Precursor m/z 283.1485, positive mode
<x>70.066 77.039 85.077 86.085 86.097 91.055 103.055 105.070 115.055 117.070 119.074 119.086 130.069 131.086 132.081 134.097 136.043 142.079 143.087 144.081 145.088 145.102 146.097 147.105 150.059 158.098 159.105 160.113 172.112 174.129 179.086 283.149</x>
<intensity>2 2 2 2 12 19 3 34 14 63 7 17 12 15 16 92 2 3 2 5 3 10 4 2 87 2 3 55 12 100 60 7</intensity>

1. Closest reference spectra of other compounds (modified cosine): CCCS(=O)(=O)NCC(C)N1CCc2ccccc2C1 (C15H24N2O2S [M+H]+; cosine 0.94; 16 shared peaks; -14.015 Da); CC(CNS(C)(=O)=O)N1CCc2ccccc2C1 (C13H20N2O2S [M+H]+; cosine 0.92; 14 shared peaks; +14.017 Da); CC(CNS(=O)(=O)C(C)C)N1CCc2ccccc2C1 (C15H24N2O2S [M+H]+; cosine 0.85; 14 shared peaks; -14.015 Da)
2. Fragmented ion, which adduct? [M+H]+
3. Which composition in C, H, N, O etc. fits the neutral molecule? C14H22N2O2S
4. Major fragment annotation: 174.129 C12H16N+, 160.113 C11H14N+, 150.059 C5H12NO2S+, 134.097 C9H12N+, 119.086 C9H11+, 117.070 C9H9+, 105.070 C8H9+, 91.055 C7H7+
5. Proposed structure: CCS(=O)(=O)NCC(C)N1CCc2ccccc2C1
6. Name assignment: N-[2-(1,2,3,4-tetrahydroisoquinolin-2-yl)propyl]ethane-1-sulfonamide
7. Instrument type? Bruker timsTOF Pro 2
8. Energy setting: 40 eV
